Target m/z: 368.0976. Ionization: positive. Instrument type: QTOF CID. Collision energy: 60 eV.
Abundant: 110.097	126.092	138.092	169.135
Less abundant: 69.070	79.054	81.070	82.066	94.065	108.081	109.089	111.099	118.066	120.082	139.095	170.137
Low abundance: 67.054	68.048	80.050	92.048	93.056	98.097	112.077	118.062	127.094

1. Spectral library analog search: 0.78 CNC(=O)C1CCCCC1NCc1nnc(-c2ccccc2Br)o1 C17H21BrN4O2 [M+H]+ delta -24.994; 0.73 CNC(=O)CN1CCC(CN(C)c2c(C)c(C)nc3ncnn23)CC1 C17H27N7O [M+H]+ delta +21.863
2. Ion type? [M+H]+
3. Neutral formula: C16H22BrN3O2
4. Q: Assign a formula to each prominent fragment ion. 169.135 C9H17N2O+, 138.092 C8H12NO+, 126.092 C7H12NO+, 110.097 C7H12N+, 81.070 C6H9+
5. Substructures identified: amide; tertiary amine; benzene ring; piperidine; aryl bromide
6. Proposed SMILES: CNC(=O)C1CCN(C(C)C(=O)Nc2cccc(Br)c2)CC1
7. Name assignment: 1-{1-[(3-bromophenyl)carbamoyl]ethyl}-N-methylpiperidine-4-carboxamide
